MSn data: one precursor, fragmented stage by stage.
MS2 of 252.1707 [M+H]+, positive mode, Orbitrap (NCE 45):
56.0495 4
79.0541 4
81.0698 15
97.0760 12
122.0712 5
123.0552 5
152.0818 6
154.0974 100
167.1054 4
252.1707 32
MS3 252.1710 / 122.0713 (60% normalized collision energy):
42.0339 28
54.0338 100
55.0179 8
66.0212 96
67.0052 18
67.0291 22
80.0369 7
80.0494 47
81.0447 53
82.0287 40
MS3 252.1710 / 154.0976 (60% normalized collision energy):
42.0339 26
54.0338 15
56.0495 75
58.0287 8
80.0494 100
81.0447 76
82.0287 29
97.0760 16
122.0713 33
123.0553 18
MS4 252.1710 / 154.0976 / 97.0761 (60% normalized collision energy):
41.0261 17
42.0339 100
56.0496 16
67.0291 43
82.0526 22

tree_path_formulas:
C13H22N3O2+, minus C7H14O2 gives C6H8N3+
C13H22N3O2+, minus C6H10O gives C7H12N3O+, minus C2H3NO gives C5H9N2+
- What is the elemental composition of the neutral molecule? C13H21N3O2
- Structure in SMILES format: COc1nc(C)cc(N(C)CC2(O)CCCC2)n1
